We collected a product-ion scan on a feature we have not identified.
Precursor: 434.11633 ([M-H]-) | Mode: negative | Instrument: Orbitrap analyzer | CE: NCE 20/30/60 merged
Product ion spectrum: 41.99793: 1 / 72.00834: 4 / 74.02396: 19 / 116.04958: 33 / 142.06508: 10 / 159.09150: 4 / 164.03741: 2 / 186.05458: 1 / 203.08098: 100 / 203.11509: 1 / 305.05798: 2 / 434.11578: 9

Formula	C23H21N3O4S
Smiles	COc1cccc(-c2nc(CC(=O)NC(Cc3c[nH]c4ccccc34)C(=O)O)cs2)c1
